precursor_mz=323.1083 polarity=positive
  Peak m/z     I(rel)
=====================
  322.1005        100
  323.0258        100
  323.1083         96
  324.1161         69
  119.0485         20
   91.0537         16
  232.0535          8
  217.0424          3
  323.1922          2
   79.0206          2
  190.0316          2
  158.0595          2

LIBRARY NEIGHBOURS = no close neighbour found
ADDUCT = [M]+
NEUTRAL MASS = 323.1092
FORMULA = C18H17N3OS
GROUPS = ketone, benzene ring, thiazole
SMILES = Cc1ccc(C(=O)c2sc(NCc3ccccc3)nc2N)cc1
INSTRUMENT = Orbitrap ID-X
COLLISION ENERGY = NCE 20
